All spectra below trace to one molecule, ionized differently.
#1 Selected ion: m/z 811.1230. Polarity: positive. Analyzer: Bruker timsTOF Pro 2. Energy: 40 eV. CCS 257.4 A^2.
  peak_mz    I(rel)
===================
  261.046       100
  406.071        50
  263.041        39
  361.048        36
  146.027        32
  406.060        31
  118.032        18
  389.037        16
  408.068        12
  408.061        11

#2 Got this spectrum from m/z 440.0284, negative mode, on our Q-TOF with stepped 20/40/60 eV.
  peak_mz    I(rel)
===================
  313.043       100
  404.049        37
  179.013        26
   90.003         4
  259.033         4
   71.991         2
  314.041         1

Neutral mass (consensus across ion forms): 405.0579 from 811.1230 as [2M+H]+, 405.0590 from 440.0284 as [M+Cl]-
Neutral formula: C15H20ClN3O4S2. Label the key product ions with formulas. from the [2M+H]+ precursor, 261.046 C10H14ClN2O2S+; 146.027 C5H8NO2S+; 118.032 C4H8NOS+. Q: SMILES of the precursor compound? NC(=O)CSCCC(=O)Nc1ccc(Cl)c(S(=O)(=O)N2CCCC2)c1.
